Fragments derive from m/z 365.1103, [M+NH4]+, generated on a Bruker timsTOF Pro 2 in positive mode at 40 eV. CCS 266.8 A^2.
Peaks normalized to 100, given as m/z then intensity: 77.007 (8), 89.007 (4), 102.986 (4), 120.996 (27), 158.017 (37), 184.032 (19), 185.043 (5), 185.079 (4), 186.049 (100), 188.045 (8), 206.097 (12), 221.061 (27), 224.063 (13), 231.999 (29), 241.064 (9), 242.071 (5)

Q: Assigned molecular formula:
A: C15H19ClFNO3S
Q: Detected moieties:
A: amide, sulfone, benzene ring, aryl fluoride, aryl chloride
Q: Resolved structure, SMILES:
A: CC(C)S(=O)(=O)C(C)C(=O)N1CCCc2cc(Cl)cc(F)c21
